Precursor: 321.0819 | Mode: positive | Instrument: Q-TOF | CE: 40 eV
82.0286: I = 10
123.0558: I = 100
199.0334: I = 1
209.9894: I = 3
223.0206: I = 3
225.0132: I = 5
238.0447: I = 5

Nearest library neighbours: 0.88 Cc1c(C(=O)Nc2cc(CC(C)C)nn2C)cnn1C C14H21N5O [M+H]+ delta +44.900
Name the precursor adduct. [M+H]+
Q: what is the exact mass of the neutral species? 320.0743
Which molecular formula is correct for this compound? C14H13FN4O2S
For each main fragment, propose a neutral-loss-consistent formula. 225.0132 C9H6FN2O2S+; 209.9894 C8H3FN2O2S+; 123.0558 C6H7N2O+
What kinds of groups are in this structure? amide, methoxy, benzene ring, pyrazole, thiazole, aryl fluoride
Give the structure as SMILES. c1nn(C)c(C)c1C(=O)Nc1nc2c(OC)cc(F)cc2s1
